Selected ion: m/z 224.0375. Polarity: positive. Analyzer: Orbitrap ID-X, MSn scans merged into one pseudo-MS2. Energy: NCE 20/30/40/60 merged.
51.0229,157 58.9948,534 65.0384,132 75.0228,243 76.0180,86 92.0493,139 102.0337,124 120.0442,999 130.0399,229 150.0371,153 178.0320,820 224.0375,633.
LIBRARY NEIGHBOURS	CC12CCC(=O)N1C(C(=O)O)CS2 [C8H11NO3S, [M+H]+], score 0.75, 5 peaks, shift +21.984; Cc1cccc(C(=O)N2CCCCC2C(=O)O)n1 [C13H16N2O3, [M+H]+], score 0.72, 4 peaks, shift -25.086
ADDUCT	[M+H]+
CANDIDATE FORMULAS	C10H9NO3S (-0.4 ppm), C8H11F2NS2 (+0.6 ppm), C5H10ClN5OS (+3.4 ppm), C7H7F2NO5 (+4.5 ppm), C10H7ClFN3 (-4.6 ppm); 6 CHNOPSFCl formulas within 5 ppm
FORMULA	C10H9NO3S
NEUTRAL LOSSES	CH2O2 (formic acid (or H2O + CO)) to 178.0320
CLASS	Organic acids and derivatives > Carboxylic acids and derivatives
GROUPS	carboxylic acid; phenol; thioether; benzene ring
SMILES	O=C(O)C1CSC(c2ccccc2O)=N1
NAME	Dihydroaeruginoic acid
REPORTED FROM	Zymoseptoria tritici, Septoria tritici
